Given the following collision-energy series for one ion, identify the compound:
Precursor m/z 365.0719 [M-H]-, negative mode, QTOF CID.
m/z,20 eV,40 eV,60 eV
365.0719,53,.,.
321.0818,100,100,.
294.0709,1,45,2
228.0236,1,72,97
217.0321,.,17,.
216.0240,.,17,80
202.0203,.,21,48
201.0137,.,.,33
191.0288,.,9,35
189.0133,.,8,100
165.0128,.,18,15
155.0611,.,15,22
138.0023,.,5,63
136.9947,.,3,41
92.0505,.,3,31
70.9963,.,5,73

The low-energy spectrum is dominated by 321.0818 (C17H13N4OS-), the high-energy spectrum by 189.0133 (C9H5N2OS-).
{"fragments": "321.0818 C17H13N4OS-; 228.0236 C11H6N3OS-; 191.0288 C9H7N2OS-; 189.0133 C9H5N2OS-; 165.0128 C7H5N2OS-", "formula": "C18H14N4O3S", "name": "5-methyl-4-oxo-2-[(1-phenyl-1H-pyrazol-4-yl)methyl]-3H,4H-thieno[2,3-d]pyrimidine-6-carboxylic acid", "smiles": "Cc1c(C(=O)O)sc2nc(Cc3cnn(-c4ccccc4)c3)[nH]c(=O)c12"}
